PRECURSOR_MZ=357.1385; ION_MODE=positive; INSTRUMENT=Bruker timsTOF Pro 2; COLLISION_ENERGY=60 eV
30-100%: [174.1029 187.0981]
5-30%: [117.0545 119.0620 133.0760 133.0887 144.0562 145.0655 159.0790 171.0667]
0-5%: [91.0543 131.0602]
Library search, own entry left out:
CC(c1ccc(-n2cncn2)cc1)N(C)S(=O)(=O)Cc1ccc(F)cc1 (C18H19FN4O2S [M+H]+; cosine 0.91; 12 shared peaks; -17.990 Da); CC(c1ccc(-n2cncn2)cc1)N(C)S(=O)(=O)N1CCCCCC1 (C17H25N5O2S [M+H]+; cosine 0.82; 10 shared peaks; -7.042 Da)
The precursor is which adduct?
[M+H]+
Q: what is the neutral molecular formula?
C18H20N4O2S
Peaks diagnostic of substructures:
91.0543 = benzyl/tropylium
Can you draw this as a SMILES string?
CC(c1ccc(-n2cncn2)cc1)N(C)S(=O)(=O)Cc1ccccc1
Compound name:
N-methyl-1-phenyl-N-{1-[4-(1H-1,2,4-triazol-1-yl)phenyl]ethyl}methanesulfonamide
